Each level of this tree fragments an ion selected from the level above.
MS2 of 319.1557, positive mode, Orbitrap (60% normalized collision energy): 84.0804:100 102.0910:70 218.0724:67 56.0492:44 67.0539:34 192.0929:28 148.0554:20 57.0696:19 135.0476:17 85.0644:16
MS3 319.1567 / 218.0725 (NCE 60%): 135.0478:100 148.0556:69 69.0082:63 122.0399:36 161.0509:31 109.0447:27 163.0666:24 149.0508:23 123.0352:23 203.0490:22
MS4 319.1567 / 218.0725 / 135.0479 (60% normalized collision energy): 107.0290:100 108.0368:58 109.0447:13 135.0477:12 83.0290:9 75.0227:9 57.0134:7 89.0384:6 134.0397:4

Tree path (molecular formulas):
C16H20FN4O2+, minus C5H11NO gives C11H9FN3O+
Which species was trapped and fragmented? [M+H]+
Candidate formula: C16H19FN4O2
Compound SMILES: Cn1nc(NC(=O)N2CCCC2CO)cc1-c1ccc(F)cc1
Which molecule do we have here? N-[5-(4-fluorophenyl)-1-methyl-1H-pyrazol-3-yl]-2-(hydroxymethyl)pyrrolidine-1-carboxamide
